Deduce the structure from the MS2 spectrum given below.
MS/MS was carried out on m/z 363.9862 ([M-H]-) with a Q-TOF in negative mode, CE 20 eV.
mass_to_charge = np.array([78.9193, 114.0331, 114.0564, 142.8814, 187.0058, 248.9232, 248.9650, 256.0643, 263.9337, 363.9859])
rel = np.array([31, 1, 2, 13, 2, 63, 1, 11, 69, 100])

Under [M-H]-, neutral M equals 363.9862 + 1.0073 = 364.9935 Da.
Elemental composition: C12H16BrNO5S, +0.6 ppm, RDBE 5.
Fragments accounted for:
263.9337 C7H7BrNO3S-, loss of C5H8O2
256.0643 C11H14NO4S-, loss of CHBrO
248.9232 C7H6BrO3S-, loss of C5H9NO2
78.9193 Br-, loss of C12H15NO5S; bromide
Substructures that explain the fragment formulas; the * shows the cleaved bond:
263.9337 *NS(=O)(=O)c1ccc(OC)cc1Br
256.0643 *c1ccc(S(=O)(=O)NC(CCC)C(=O)O)c(*)c1
248.9232 *S(=O)(=O)c1ccc(OC)cc1Br
The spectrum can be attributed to 2-(2-bromo-4-methoxybenzenesulfonamido)pentanoic acid, C12H16BrNO5S, CCCC(NS(=O)(=O)c1ccc(OC)cc1Br)C(=O)O.
